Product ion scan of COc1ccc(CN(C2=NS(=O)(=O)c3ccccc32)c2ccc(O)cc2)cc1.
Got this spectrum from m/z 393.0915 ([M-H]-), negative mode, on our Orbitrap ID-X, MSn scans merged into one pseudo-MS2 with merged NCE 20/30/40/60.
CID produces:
strong (> 30 %): 102.0348 [C7H4N-],272.0255 [C13H8N2O3S-]
medium (5–30 %): 165.9964 [C7H4NO2S-],393.0908 [C21H17N2O4S-],118.0297 [C7H4NO-],132.0329 [C7H4N2O-]
